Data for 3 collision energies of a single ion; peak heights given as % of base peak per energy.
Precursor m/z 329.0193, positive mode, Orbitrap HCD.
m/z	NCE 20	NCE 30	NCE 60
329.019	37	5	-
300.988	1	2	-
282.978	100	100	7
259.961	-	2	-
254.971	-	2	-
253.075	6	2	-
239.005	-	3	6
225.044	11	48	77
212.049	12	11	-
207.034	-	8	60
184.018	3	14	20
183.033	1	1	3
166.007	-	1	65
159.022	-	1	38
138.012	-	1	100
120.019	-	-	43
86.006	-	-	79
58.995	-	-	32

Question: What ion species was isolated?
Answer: [M+H]+
Question: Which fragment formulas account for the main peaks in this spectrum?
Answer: 282.978 C9H7N4OS3+
Question: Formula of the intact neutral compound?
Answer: C11H12N4O2S3
Question: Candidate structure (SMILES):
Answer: CCOC(=O)c1cnc(SC)nc1Sc1nnc(C)s1
